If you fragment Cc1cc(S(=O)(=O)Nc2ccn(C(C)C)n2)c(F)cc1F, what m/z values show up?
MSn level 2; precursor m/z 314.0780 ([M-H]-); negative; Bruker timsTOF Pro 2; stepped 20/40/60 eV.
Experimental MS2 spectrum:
314.080, 100% C13H14F2N3O2S-; 127.037, 27% C7H5F2-; 107.030, 22% C7H4F-; 252.025, 22% C10H7FN3O2S-; 251.017, 17% C10H6FN3O2S-; 272.032, 12% C10H8F2N3O2S-; 107.035, 6%; 294.073, 5% C13H13FN3O2S-; 251.022, 3%
Ion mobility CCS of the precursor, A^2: 169.7
